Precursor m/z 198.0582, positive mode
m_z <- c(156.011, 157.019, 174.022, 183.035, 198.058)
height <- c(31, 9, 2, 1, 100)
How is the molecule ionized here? [M+H]+. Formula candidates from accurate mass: C9H11NO2S (-0.6 ppm), C7H5F2N5 (-1.9 ppm), C4H12ClN5S (+3.7 ppm), C6H9F2NO4 (+4.9 ppm). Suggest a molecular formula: C9H11NO2S. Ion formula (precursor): C9H12NO2S+. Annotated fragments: 157.019 C6H7NO2S+, 156.011 C6H6NO2S+. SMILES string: Cc1nc(CC2CC2)sc1C(=O)O. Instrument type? Orbitrap ID-X. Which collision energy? NCE 20.
